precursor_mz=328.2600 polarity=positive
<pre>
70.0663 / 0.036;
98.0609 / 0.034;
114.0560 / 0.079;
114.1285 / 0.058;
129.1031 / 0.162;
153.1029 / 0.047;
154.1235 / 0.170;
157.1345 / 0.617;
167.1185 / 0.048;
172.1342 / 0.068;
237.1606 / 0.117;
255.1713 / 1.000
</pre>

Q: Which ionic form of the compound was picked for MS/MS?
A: [M+H]+
Q: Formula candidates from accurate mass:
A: C17H33N3O3 (+1.6 ppm), C10H30FN9O2 (+6.3 ppm), C17H33F4N (-6.7 ppm), C15H32F3N3O (+9.1 ppm); 7 CHNOPSFCl formulas within 10 ppm
Q: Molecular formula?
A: C17H33N3O3
Q: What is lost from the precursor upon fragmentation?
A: C4H11N (diethylamine) to 255.1713
Q: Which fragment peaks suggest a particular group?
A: 70.0663 = pyrrolinium (proline/pyrrolidine immonium)
Q: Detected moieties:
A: alcohol; tertiary amine; urea; pyrrolidine
Q: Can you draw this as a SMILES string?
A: CCN(CC)C(C)CNC(=O)N1CCCC1C1COCCC1O
Q: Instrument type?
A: Bruker timsTOF Pro 2
Q: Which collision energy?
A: 40 eV
Q: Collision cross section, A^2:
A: 181.2
